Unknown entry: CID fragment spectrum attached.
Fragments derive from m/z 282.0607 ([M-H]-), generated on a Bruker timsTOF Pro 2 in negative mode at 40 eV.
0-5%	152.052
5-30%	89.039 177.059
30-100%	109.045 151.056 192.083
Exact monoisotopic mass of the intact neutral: 283.0678
Candidate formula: C13H14FNO3S
Degrees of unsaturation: 7
List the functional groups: carboxylic acid, amide, thioether, benzene ring, aryl fluoride
Proposed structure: c1cc(C)c(F)cc1C(=O)NC1(C(=O)O)CCSC1
Best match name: 3-(3-fluoro-4-methylbenzamido)thiolane-3-carboxylic acid
